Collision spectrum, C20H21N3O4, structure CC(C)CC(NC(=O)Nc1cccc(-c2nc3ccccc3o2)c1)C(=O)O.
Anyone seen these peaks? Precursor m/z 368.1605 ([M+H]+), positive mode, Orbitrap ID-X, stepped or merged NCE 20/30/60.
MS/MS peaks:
+++ [above 30% of base peak] | 86.0960 / 132.1017 / 237.0655
++ [5-30%] | 44.0493 / 65.0382 / 111.0436 / 211.0864 / 322.1548 / 368.1601
+ [below 5%] | 93.0331 / 194.0595 / 209.0707
